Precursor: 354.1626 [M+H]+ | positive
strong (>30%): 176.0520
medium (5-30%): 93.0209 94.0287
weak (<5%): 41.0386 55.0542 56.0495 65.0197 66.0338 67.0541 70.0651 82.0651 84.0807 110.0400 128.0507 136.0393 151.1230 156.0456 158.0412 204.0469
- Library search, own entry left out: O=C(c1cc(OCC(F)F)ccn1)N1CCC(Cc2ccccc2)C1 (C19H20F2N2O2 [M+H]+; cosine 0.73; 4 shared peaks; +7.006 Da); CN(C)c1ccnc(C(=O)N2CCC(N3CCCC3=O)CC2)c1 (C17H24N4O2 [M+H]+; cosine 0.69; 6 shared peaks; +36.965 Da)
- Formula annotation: C17H21F2N3O3
- Which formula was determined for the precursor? C17H22F2N3O3+
- Major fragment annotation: 94.0287 C5H4NO+, 93.0209 C5H3NO+, 65.0197 C2H3F2+
- Double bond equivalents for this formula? 8
- SMILES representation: O=C(NC1CC1)C1CCCN(C(=O)c2cccc(OCC(F)F)n2)C1
- Instrument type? Orbitrap ID-X
- Energy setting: 60% (normalized)
